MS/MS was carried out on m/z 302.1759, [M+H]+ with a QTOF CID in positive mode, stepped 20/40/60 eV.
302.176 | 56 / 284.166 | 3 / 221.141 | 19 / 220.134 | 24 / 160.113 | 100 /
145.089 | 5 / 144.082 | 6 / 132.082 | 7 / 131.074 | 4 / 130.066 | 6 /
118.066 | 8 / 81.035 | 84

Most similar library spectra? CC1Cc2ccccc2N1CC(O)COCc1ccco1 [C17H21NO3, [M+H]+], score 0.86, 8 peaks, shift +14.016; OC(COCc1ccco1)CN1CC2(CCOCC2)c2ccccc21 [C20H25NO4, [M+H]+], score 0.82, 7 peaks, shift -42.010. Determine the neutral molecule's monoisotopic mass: 301.1678. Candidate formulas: C15H24FNO4 (-1.0 ppm), C18H23NO3 (+2.8 ppm), C8H24FN7O2S (-3.3 ppm), C15H27NO3S (-8.4 ppm); 17 CHNOPSFCl formulas within 10 ppm. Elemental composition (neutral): C18H23NO3. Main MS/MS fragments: 220.134 C13H18NO2+; 160.113 C11H14N+; 81.035 C5H5O+. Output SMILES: OC(COCc1ccco1)CN1CCCCc2ccccc21.
